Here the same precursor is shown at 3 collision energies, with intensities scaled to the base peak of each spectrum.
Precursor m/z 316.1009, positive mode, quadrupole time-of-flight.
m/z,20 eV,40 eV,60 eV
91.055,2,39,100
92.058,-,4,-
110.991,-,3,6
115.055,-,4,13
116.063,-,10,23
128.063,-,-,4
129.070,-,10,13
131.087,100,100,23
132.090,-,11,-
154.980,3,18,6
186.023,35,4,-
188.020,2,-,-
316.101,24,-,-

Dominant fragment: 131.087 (C10H11+) at low energy, 91.055 (C7H7+) at high energy.
By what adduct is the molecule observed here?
[M+H]+
Write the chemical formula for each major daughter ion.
186.023 C7H8NO3S+; 154.980 C6H3O3S+; 131.087 C10H11+; 129.070 C10H9+; 116.063 C9H8+; 115.055 C9H7+; 91.055 C7H7+
Provide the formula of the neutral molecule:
C17H17NO3S
Elucidated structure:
CN(C(=O)c1ccc(C(=O)O)s1)C1CCc2ccccc2C1
Title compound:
5-[methyl(1,2,3,4-tetrahydronaphthalen-2-yl)carbamoyl]thiophene-2-carboxylic acid
